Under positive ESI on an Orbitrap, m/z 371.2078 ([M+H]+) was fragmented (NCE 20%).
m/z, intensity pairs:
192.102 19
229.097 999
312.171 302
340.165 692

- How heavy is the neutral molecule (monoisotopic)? 370.2005
- Which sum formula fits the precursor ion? C20H27N4O3+
- Product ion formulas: 340.165 C19H22N3O3+, 312.171 C18H22N3O2+, 229.097 C13H13N2O2+
- m/z 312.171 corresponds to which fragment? C18H22N3O2+
- What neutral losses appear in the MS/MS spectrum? CH5N (methylamine) to 340.165
- Elemental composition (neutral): C20H26N4O3
- Index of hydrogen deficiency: 10
- Contained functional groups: amide; benzene ring; piperidine; imidazole
- What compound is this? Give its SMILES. CNC(=O)C1CCCCN1C(=O)c1ccc2c(c1)[nH]c(=O)n2C1CCCC1
